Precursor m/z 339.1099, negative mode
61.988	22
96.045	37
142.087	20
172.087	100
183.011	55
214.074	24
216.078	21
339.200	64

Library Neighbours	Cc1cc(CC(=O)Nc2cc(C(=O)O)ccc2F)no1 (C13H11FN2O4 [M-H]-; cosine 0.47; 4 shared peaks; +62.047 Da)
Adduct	[M-H]-
Formula	C17H16N4O4
Smiles	Cc1noc(C)c1C(=O)Nc1cccc(-n2ncc(C(=O)O)c2C)c1
Instrument	Orbitrap ID-X
Collision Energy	NCE 45%
